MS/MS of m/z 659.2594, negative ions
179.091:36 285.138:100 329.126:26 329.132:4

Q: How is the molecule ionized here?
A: [2M-H]-
Q: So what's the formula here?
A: C16H18N4O4
Q: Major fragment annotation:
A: 329.126 C16H17N4O4-; 285.138 C15H17N4O2-
Q: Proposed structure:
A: O1CCN(C(=O)c2nn(CC)nc2C)C(C(=O)O)c2ccccc21
Q: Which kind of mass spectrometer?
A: Bruker timsTOF Pro 2
Q: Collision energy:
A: 20 eV
Q: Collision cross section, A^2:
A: 243.4
